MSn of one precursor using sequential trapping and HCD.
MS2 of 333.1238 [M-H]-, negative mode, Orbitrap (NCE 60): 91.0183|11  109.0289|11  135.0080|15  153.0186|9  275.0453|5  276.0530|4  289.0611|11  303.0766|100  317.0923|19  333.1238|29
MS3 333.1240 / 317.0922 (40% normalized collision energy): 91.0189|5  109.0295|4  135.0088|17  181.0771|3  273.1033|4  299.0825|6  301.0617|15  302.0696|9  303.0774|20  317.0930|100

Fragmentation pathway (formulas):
C20H17N2O3-, minus CH4 gives C19H13N2O3-
Predicted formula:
C20H18N2O3
Which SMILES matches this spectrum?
c1cccc2c1nc(-c1c(C(C)C)oc3cc(O)ccc3c1=O)n2C
